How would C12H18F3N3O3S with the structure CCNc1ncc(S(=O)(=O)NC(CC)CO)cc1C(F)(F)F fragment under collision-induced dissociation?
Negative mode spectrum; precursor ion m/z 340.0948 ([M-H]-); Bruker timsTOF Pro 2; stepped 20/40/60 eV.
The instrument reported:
117.045   0.04
129.046   0.04
130.053   0.03
131.061   0.10
144.056   0.13
145.041   0.06
151.068   0.03
169.059   0.07
171.074   0.12
185.054   0.03
189.064   0.10
195.023   0.02
208.018   0.12
228.025   0.02
235.035   0.03
248.031   0.09
253.026   0.03
268.037   0.09
320.088   0.18
340.095   1.00
